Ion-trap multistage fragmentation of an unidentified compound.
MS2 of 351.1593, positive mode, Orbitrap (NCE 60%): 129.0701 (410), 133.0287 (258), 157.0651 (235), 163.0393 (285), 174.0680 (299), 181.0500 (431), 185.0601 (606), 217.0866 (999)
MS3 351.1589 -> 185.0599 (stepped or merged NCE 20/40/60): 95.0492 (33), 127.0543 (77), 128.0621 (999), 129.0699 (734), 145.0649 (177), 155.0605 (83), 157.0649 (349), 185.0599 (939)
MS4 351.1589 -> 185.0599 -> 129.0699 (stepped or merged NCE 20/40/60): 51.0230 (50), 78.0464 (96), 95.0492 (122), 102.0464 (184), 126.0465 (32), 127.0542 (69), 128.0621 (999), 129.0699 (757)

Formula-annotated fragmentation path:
C22H23O4+ -(C10H14O2)-> C12H9O2+ -(C2O2)-> C10H9+
Ionized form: [M+H]+
What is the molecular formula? C22H22O4
Classification: Benzopyrans / 1-benzopyrans
Structure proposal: COc1ccc(C=CC(=O)c2ccc(OC)c3c2OC(C)(C)C=C3)cc1
Identified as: Millepachine
